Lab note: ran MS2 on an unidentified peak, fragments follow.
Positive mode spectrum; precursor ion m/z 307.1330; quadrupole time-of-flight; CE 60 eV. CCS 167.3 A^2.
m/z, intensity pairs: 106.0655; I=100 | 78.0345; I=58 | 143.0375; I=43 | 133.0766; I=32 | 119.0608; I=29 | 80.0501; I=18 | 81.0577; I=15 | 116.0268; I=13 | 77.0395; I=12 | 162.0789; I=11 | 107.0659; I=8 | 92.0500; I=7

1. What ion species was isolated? [M+H]+
2. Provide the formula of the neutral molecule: C15H19ClN4O
3. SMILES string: Cc1nn(CC(=O)N(C)C(C)c2ccccn2)c(C)c1Cl
